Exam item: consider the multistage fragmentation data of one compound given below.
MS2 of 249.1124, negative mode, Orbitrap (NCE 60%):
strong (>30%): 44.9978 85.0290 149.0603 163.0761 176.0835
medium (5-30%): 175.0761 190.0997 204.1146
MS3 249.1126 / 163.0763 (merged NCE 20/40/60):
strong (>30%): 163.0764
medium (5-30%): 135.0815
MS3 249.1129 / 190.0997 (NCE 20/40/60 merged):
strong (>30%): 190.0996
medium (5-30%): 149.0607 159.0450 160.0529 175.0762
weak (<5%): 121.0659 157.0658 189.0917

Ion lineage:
C14H17O4-, minus C4H6O2 gives C10H11O2-
C14H17O4-, minus C2H3O2 gives C12H14O2-
What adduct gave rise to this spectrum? [M-H]-
Suggest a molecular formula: C14H18O4
Identity: Trolox
Tentative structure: Cc1c(C)c2c(c(C)c1O)CCC(C)(C(=O)O)O2
